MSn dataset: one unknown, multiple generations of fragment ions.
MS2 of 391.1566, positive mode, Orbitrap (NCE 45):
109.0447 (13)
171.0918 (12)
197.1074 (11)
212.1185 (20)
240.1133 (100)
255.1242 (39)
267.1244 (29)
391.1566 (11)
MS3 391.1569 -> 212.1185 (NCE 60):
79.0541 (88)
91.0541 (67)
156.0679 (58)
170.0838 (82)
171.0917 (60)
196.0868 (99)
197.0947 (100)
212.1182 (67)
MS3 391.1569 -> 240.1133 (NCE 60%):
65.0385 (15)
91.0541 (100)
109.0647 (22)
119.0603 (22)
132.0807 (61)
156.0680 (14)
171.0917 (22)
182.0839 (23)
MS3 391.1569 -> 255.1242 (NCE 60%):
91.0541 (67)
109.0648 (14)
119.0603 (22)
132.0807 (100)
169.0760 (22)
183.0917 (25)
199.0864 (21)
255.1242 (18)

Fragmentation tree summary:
C22H20FN4O2+ -(C8H5FO)-> C14H15N4O+
How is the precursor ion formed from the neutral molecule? [M+H]+
Which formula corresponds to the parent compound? C22H19FN4O2
Identify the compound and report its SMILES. Cc1ccc(-n2nc3c(=O)n(CC(=O)c4ccc(F)cc4)nc(C)c3c2C)cc1
